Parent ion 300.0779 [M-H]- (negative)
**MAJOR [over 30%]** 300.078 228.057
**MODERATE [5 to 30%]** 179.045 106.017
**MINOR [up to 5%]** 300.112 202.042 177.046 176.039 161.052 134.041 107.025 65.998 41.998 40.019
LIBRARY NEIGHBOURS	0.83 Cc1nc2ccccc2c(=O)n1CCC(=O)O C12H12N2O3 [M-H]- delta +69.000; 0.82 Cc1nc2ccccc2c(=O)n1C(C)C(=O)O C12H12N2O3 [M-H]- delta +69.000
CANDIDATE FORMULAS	C10H21ClFN3S2 (+0.8 ppm), C11H16F4NO2P (-1.0 ppm), C8H17F2N5OS2 (+3.0 ppm), C15H12FN3O3 (-3.6 ppm); 24 CHNOPSFCl formulas within 5 ppm
FORMULA	C15H12FN3O3
DIAGNOSTIC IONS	41.998 = cyanate
RDBE	11
GROUPS	ester; benzene ring; imidazole; aryl fluoride
NAME	ethyl 6-(4-fluorophenyl)-8-oxo-7H,8H-imidazo[1,2-a]pyrazine-2-carboxylate
SMILES	CCOC(=O)c1cn2cc(-c3ccc(F)cc3)[nH]c(=O)c2n1
INSTRUMENT	Orbitrap ID-X
COLLISION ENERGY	stepped or merged NCE 20/45/60
